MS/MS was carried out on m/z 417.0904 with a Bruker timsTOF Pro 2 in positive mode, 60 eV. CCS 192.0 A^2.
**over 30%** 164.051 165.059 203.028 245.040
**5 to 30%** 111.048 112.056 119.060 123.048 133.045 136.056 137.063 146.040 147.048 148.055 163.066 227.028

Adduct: [M+H]+
Formula: C18H16F4N2O3S
Fragments: 203.028 C7H8FN2O2S+; 164.051 C9H7FNO+; 148.055 C9H7FN+; 146.040 C9H5FN+; 136.056 C8H7FN+
Groups: lactam; sulfonamide; benzene ring; trifluoromethyl; aryl fluoride
Smiles: CC(NS(=O)(=O)c1cc2c(cc1F)NC(=O)CC2)c1ccccc1C(F)(F)F
